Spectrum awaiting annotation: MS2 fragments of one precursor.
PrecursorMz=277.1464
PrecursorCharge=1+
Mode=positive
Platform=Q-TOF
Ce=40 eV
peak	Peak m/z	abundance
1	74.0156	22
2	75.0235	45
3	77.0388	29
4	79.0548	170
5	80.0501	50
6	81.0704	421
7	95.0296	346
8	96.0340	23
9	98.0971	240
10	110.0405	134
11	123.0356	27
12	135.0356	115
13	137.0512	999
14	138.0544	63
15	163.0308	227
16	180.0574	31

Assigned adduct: [M+H]+. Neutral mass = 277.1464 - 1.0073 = 276.1391 Da.
Tolerance 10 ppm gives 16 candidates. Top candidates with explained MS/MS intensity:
C14H17FN4O +1.8 ppm, 99%
C11H18F2N4O2 -2.4 ppm, 49%
C12H22FN2O2P -4.2 ppm, 50%
C7H14F2N10 +7.3 ppm, 84%
C9H20N6O2S +8.3 ppm, 67%
Assigned: C14H17FN4O; ppm error +1.8; rings + double bonds 8.
Main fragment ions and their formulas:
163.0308 C8H4FN2O+, loss of C6H14N2
137.0512 C7H6FN2+, loss of C7H12N2O
135.0356 C7H4FN2+, loss of C7H14N2O
98.0971 C6H12N+, loss of C8H6FN3O
95.0296 C6H4F+, loss of C8H14N4O
81.0704 C6H9+, loss of C8H9FN4O
75.0235 C6H3+, loss of C8H15FN4O
These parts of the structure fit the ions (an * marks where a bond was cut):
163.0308 *c1nc(-c2ccc(F)cc2)no1
98.0971 *CC1CCC(N)C1
95.0296 *c1ccc(F)cc1
81.0704 *CC1CCC(*)C1
Structure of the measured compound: rac-N-{[(1R,3S)-3-aminocyclopentyl]methyl}-3-(4-fluorophenyl)-1,2,4-oxadiazol-5-amine, C14H17FN4O, NC1CCC(CNc2nc(-c3ccc(F)cc3)no2)C1.
Stereochemistry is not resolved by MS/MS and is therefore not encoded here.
